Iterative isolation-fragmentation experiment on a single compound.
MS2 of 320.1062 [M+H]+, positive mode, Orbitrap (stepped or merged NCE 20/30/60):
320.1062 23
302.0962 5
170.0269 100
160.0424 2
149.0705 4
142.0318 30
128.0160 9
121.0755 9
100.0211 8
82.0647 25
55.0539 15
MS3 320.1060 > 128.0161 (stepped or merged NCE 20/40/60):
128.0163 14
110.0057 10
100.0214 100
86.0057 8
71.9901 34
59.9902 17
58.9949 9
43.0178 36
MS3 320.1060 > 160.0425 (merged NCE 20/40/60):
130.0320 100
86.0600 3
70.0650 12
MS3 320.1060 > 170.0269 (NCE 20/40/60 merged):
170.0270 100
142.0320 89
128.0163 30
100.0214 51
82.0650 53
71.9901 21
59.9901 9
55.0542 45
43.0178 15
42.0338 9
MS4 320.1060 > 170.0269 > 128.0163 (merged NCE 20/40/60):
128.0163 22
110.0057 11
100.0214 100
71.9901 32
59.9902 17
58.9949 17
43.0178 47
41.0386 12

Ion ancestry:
C15H18N3O3S+ -(C10H12N2O2)-> C5H6NOS+
C15H18N3O3S+ -(C8H10N2O)-> C7H8NO2S+ -(C2H2O)-> C5H6NOS+
- Elemental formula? C15H17N3O3S
- Structural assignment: CC(=O)Nc1ccc(NC(=O)CSc2nc(C)c(C)o2)cc1
